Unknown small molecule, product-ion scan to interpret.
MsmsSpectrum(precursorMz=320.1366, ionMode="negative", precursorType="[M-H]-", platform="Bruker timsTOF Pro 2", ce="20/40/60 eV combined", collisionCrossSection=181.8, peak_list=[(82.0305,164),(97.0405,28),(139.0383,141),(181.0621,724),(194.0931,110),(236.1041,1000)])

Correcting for [M-H]-, the parent compound comes out at 320.1366 + 1.0073 = 321.1439 Da.
Got 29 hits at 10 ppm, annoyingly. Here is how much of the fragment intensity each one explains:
C14H19N5O4 +0.5 ppm, 100%
C9H20ClN9O2 +3.2 ppm, 100%
C12H18F3N5O2 +8.1 ppm, 100%
Result: C14H19N5O4 (+0.5 ppm, RDBE 8). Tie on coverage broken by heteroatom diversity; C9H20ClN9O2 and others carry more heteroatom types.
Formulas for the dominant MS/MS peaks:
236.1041 C11H14N3O3-, loss of C3H4N2O
194.0931 C9H12N3O2-, loss of C5H6N2O2
181.0621 C8H9N2O3-, loss of C6H9N3O
82.0305 C4H4NO-, loss of C10H14N4O3
Possible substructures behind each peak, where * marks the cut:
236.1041 *C(NC(=O)Nc1cc(C)on1)C1CCOCC1
194.0931 *NC(c1nc(C)no1)C1CCOCC1
82.0305 *c1cc(C)on1
It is 1-[(3-methyl-1,2,4-oxadiazol-5-yl)(oxan-4-yl)methyl]-3-(5-methyl-1,2-oxazol-3-yl)urea, C14H19N5O4; SMILES string Cc1noc(C(NC(=O)Nc2cc(C)on2)C2CCOCC2)n1.
